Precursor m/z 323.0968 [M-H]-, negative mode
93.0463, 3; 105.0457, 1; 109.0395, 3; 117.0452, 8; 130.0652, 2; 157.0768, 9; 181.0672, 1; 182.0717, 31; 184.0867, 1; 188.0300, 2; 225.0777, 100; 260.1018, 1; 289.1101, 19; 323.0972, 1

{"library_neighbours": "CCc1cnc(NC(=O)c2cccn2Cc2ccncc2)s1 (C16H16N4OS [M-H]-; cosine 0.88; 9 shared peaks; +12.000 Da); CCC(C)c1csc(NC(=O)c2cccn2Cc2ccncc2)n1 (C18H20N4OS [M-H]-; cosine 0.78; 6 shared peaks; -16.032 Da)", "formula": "C17H16N4OS", "smiles": "O=C(Nc1ncc(C2CC2)s1)c1cccn1Cc1ccncc1", "instrument": "Bruker timsTOF Pro 2", "collision_energy": "40 eV", "ccs": "180.6"}
